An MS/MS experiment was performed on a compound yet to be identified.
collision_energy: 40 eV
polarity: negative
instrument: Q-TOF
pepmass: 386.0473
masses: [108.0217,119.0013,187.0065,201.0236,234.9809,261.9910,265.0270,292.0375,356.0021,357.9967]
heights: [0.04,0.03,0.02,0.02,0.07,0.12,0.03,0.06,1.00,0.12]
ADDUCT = [M-H]-
FRAGMENTS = 356.0021 C14H11ClNO6S-
FORMULA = C16H18ClNO6S
GROUPS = methoxy; aniline nitrogen; sulfonamide; benzene ring; aryl chloride
NAME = N-(4-chloro-2,5-dimethoxyphenyl)-2,5-dimethoxybenzene-1-sulfonamide
SMILES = COc1ccc(OC)c(S(=O)(=O)Nc2cc(OC)c(Cl)cc2OC)c1
